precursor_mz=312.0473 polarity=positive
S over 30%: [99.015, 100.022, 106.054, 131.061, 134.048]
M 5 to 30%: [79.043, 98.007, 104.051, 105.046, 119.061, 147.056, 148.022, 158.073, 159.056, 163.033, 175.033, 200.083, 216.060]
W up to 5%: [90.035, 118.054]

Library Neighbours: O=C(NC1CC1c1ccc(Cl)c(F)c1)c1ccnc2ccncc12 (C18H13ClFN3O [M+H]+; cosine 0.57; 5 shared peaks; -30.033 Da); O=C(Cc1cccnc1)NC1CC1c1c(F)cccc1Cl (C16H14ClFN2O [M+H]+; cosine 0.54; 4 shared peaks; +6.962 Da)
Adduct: [M+H]+
Formula: C12H13N3O3S2
Fragments: 175.033 C9H7N2S+, 134.048 C7H6N2O+, 106.054 C6H6N2+, 100.022 C4H6NS+, 99.015 C4H5NS+
Smiles: Cc1ncc(C(=O)Nc2ccccc2NS(C)(=O)=O)s1
Instrument: Bruker timsTOF Pro 2
Collision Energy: 60 eV
Ccs: 170.0
